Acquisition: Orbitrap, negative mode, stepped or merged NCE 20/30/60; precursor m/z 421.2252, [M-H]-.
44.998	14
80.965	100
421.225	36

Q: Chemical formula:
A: C20H38O7S
Q: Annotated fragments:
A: 80.965 HO3S-; 44.998 CHO2-
Q: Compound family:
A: Fatty Acyls / Fatty acid esters
Q: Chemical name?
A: Docusate
Q: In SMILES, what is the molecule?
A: CCCCC(CC)COC(=O)CC(C(=O)OCC(CC)CCCC)S(=O)(=O)O
